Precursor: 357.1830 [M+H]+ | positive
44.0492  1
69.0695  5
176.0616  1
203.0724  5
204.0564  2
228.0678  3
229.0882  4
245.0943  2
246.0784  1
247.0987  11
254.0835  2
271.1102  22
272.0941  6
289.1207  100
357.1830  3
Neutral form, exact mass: 356.1761. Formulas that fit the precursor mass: C14H26F2N2O6 (-0.5 ppm), C19H29ClO4 (+0.8 ppm), C18H21FN6O (-1.0 ppm), C20H24F4O (-1.7 ppm), C14H30Cl2N4O2 (+3.2 ppm); 30 CHNOPSFCl formulas within 5 ppm. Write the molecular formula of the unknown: C18H21FN6O. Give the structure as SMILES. OCCNc1nc(NC2CCCC2)nc2c1cnn2-c1ccc(F)cc1. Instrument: Orbitrap ID-X. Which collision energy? NCE 45%.
